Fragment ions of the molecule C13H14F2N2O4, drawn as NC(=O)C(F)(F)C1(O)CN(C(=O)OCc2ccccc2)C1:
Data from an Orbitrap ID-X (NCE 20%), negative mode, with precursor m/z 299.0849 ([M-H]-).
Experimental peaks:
Abundant (30-100%): [41.998 [CNO-]; 84.025 [C4H3FN-]; 148.021]
Less abundant (5-30%): [50.003 [C3N-]; 104.031 [C4H4F2N-]; 191.027]
Low abundance (0-5%): [64.019 [C4H2N-]; 107.050 [C7H7O-]; 128.015; 256.079 [C12H12F2NO3-]; 299.082 [C13H13F2N2O4-]]
